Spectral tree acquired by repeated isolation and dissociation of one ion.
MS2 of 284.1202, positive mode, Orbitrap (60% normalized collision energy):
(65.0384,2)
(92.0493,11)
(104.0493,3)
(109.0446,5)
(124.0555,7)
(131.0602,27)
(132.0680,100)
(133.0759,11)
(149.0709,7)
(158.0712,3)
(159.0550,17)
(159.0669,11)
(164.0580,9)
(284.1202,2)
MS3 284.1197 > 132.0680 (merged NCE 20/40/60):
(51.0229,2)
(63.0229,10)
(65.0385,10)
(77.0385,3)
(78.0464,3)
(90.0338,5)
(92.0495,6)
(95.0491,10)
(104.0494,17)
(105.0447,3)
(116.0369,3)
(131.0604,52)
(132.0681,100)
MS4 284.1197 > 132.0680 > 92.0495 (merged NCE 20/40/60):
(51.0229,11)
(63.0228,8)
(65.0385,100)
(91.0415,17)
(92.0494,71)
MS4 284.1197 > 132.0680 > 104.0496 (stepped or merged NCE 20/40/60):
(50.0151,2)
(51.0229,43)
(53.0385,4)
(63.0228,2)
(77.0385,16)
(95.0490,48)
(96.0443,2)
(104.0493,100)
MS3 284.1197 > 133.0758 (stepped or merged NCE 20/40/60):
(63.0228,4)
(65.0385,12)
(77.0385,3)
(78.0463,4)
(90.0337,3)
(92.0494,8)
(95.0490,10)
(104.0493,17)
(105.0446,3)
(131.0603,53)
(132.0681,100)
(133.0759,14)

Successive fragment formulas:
C16H15FN3O+ -(C8H7FNO)-> C8H8N2+ -(C2H2N)-> C6H6N+
C16H15FN3O+ -(C8H7FNO)-> C8H8N2+ -(CH2N)-> C7H6N+
C16H15FN3O+ -(C8H6FNO)-> C8H9N2+
{"adduct": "[M+H]+", "formula": "C16H14FN3O", "name": "N-(5-fluoro-2-methylphenyl)-1-methyl-1H-1,3-benzodiazole-5-carboxamide", "smiles": "Cc1ccc(F)cc1NC(=O)c1ccc2c(c1)ncn2C"}
